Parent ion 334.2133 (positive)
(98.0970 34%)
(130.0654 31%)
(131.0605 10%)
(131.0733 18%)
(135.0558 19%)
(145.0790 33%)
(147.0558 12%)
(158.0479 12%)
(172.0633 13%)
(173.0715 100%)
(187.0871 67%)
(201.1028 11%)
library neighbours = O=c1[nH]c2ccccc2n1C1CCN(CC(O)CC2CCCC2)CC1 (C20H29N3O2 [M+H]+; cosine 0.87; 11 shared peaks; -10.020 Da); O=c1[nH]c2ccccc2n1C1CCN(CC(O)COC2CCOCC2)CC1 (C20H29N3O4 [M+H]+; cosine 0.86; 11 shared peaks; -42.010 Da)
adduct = [M+H]+
candidate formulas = C11H27N9OS (+0.3 ppm), C18H27N3O3 (+2.3 ppm), C16H26F3N3O (+9.7 ppm); 18 CHNOPSFCl formulas within 10 ppm
formula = C18H27N3O3
name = 1-{1-[2-hydroxy-3-(propan-2-yloxy)propyl]piperidin-4-yl}-2,3-dihydro-1H-1,3-benzodiazol-2-one
smiles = C(O)(COC(C)C)CN1CCC(n2c(=O)[nH]c3ccccc32)CC1
instrument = Bruker timsTOF Pro 2
collision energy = 60 eV
ccs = 183.2
